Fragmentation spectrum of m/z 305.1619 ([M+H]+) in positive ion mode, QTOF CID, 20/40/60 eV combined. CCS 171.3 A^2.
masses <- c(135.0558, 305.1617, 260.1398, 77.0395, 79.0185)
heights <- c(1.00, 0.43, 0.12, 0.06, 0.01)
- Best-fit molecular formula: C15H20N4O3
- Interpreted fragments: 260.1398 C14H18N3O2+, 135.0558 C7H7N2O+, 77.0395 C6H5+
- functional_groups: amide, pyrrolidine, pyrazole
- Annotation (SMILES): NC(=O)C12CCOCC1CN(C(=O)c1cc3n(n1)CCC3)C2
